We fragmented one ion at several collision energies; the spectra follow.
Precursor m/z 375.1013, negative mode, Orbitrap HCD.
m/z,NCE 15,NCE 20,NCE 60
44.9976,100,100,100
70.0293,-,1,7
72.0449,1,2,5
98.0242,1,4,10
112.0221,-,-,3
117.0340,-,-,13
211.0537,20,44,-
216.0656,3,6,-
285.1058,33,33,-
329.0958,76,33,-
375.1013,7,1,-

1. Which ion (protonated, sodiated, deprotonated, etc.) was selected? [M+HCOO]-
2. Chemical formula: C17H18N2O3S
3. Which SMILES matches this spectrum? CC(O)(CNC(=O)NCc1cccs1)c1cc2ccccc2o1
